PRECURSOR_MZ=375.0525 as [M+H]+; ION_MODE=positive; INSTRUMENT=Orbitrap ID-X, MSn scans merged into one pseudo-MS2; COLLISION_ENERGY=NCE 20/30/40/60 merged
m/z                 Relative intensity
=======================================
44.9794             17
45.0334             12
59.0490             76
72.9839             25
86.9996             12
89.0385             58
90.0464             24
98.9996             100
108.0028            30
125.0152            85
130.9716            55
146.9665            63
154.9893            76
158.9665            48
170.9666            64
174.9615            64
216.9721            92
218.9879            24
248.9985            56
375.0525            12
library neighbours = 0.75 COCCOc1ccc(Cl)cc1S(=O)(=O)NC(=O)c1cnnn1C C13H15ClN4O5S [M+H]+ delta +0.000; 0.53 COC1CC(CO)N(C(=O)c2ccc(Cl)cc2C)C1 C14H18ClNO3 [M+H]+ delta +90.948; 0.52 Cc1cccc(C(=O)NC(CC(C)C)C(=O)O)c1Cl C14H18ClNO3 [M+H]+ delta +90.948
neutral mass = 374.0452
candidate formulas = C13H15ClN4O5S (+0.1 ppm), C12H15N4O6PS (+0.6 ppm), C12H21ClFN2O2PS2 (-0.6 ppm), C11H20ClN2O6PS (-4.3 ppm); 92 CHNOPSFCl formulas within 5 ppm
formula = C13H15ClN4O5S
fragments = 216.9721 C8H6ClO3S+, 125.0152 C7H6Cl+, 98.9996 C5H4Cl+
groups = amide, methoxy, sulfonamide, benzene ring, aryl chloride
smiles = COCCOc1ccc(Cl)cc1S(=O)(=O)NC(=O)Cn1cncn1
